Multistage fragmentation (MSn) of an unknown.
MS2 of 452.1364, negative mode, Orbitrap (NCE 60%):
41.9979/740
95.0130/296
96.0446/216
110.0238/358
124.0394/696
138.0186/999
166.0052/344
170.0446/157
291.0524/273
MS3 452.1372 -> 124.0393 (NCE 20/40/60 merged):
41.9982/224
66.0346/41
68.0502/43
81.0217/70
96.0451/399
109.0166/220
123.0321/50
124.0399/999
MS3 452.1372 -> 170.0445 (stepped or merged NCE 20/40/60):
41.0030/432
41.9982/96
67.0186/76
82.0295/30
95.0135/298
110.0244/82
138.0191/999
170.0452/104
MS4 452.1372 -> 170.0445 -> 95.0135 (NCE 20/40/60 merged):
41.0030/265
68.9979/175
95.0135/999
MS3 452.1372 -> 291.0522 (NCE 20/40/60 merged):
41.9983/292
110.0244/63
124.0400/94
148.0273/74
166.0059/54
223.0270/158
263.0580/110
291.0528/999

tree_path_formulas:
C24H23ClN3O4- -(C17H15ClN2)-> C7H8NO4- -(C2H5NO2)-> C5H3O2-
C24H23ClN3O4- -(C10H11NO)-> C14H12ClN2O3-
Name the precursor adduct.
[M-H]-
Provide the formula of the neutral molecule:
C24H24ClN3O4
Propose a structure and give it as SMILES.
[nH]1cc(CC(NC(=O)C2CC(=O)N(Cc3ccc(Cl)cc3)C2)C(=O)OC)c2ccccc12
